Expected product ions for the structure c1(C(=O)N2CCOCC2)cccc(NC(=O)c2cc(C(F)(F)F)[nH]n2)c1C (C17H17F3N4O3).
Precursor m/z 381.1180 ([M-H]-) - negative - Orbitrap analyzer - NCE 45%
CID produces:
strong (>30%): 65.0140 [C3HN2-] 135.0170 [C4H2F3N2-]
medium (5-30%): 331.1116 [C17H15F2N3O2-]
weak (<5%): 41.9981 [CNO-] 108.0212 381.1165 [C17H16F3N4O3-]
